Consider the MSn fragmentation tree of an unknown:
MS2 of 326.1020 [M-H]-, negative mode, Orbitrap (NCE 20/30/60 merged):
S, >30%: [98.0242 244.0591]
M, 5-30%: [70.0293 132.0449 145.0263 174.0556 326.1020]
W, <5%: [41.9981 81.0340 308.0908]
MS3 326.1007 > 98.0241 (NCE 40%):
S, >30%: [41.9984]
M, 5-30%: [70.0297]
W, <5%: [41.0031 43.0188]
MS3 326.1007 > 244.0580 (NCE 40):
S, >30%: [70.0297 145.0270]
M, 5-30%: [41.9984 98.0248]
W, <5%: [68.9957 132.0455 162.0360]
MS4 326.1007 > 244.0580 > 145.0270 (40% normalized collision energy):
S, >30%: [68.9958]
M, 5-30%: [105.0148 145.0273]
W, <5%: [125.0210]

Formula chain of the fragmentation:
C16H15F3NO3- -(C12H11F3O)-> C4H4NO2-
C16H15F3NO3- -(C2H7FO2)-> C14H8F2NO-
Question: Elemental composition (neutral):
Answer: C16H16F3NO3
Question: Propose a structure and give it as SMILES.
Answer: CC(O)(CNC(=O)c1ccccc1C(F)(F)F)Cc1ccco1
